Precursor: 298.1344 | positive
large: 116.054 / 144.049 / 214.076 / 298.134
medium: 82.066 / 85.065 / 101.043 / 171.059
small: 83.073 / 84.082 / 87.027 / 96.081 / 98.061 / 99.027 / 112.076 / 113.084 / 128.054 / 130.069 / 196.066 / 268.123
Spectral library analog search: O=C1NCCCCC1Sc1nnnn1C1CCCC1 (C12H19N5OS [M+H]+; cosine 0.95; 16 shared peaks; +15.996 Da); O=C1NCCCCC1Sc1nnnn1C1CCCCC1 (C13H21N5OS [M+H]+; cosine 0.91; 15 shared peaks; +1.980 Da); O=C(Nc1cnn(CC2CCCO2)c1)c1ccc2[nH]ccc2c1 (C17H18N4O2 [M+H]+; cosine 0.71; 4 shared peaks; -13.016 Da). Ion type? [M+H]+. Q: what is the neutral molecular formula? C12H19N5O2S. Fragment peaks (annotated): 214.076 C7H12N5OS+, 144.049 C6H10NOS+, 116.054 C5H10NS+, 112.076 C6H10NO+, 101.043 C5H9S+, 85.065 C5H9O+, 84.082 C5H10N+, 82.066 C5H8N+. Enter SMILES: O=C1NCCCCC1Sc1nnnn1C1CCOCC1. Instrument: Bruker timsTOF Pro 2. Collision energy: 20/40/60 eV combined.
